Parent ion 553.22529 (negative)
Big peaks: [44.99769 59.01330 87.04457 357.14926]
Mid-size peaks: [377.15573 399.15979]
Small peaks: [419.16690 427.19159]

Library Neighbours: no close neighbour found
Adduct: [M+HCOO]-
Neutral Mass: 508.2273
Formula: C27H34F2O7
Precursor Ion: C28H35F2O9-
Fragments: 87.04457 C4H7O2-; 59.01330 C2H3O2-; 44.99769 CHO2-
Smiles: CCCC(=O)OC1(C(=O)COC(C)=O)CCC2C3CC(F)C4=CC(=O)C=CC4(C)C3(F)C(O)CC21C
Name: difluprednate
Instrument: Orbitrap ID-X
Collision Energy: NCE 30
